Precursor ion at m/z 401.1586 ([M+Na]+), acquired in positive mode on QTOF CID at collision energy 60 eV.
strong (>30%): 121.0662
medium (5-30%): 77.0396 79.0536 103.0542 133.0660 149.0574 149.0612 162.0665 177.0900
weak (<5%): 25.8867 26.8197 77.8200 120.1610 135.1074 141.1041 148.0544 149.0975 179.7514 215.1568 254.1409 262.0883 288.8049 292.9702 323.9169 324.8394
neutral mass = 378.1692
candidate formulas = C21H22N4O3 (+0.5 ppm), C10H27FN6O6S (-0.8 ppm), C10H25ClF2N8O3 (-3.3 ppm), C17H28ClFN2O4 (-7.4 ppm), C12H25F3N4O6 (-8.6 ppm); 86 CHNOPSFCl formulas within 10 ppm
formula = C21H22N4O3
diagnostic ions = 77.0396 = phenyl
smiles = CCOc1ccc2c(c1)C(NC(=O)c1cn(-c3ccc(C)cc3)nn1)CCO2
name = N-(6-ethoxy-3,4-dihydro-2H-1-benzopyran-4-yl)-1-(4-methylphenyl)-1H-1,2,3-triazole-4-carboxamide
